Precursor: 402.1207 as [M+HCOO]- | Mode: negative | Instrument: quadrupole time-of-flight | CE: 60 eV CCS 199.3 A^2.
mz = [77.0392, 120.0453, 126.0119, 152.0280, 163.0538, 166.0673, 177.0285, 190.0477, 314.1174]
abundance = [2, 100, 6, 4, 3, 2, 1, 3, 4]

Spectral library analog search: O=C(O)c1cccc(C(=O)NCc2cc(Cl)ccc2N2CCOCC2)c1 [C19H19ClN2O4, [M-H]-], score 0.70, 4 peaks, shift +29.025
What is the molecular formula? C19H20ClN3O2
Present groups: amide; aniline nitrogen; benzene ring; pyrrolidine; aryl chloride
Give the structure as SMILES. NC(=O)c1cccc(C(=O)NCC2CCN(c3ccc(Cl)cc3)C2)c1
